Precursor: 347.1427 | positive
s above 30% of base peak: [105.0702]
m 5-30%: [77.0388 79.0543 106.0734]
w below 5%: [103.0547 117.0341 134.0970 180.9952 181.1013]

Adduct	[M+H]+
Formula	C18H22N2O3S
Fragments	105.0702 C8H9+, 103.0547 C8H7+, 79.0543 C6H7+, 77.0388 C6H5+
Groups	amide; sulfonamide; benzene ring
Smiles	c1(CNC(=O)Cc2ccc(S(=O)(=O)NCC)cc2)cccc(C)c1
Name	2-[4-(ethylsulfamoyl)phenyl]-N-[(3-methylphenyl)methyl]acetamide
Instrument	Bruker timsTOF Pro 2
Collision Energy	40 eV
Ccs	191.1
